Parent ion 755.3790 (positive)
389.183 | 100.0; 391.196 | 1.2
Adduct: [2M+Na]+
Neutral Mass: 366.1943
Formula: C22H26N2O3
Instrument: Bruker timsTOF Pro 2
Collision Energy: 60 eV
Ccs: 274.8
